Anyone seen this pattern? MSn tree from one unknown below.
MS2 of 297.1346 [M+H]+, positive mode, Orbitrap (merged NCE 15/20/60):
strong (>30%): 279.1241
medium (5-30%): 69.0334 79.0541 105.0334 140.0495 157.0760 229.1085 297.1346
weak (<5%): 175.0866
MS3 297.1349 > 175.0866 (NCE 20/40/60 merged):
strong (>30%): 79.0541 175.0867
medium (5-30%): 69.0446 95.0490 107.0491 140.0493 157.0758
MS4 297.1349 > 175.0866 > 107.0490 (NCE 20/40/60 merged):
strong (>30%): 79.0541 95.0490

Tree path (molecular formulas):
C16H17N4O2+ -(C6H6N2O)-> C10H11N2O+ -(C3H4N2)-> C7H7O+
1. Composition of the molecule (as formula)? C16H16N4O2
2. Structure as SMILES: OC(c1ccccc1)c1cnn(Cc2noc(C3CC3)n2)c1
